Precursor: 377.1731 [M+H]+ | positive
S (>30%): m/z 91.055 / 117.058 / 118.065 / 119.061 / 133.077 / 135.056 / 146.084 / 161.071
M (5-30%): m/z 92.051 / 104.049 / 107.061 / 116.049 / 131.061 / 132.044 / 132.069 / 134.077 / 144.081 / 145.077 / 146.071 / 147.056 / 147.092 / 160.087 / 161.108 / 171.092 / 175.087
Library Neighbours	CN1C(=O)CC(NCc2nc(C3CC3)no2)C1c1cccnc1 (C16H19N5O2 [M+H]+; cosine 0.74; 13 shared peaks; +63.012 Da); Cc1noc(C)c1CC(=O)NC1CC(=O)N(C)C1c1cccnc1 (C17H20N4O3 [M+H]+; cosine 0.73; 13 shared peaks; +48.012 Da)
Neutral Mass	376.1648
Candidate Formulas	C16H31ClF2O3S (+2.1 ppm), C20H20N6O2 (+2.8 ppm), C11H28N4O8S (+8.1 ppm); 99 CHNOPSFCl formulas within 10 ppm
Formula	C20H20N6O2
Fragments	146.084 C9H10N2+; 135.056 C7H7N2O+; 133.077 C8H9N2+; 118.065 C8H8N+; 117.058 C8H7N+
Groups	amide; lactam; benzene ring
Smiles	Cc1ccccc1-c1nnn(CC(=O)N2c3ccccc3NC(=O)C2(C)C)n1
Instrument	Bruker timsTOF Pro 2
Collision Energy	60 eV
Ccs	194.4
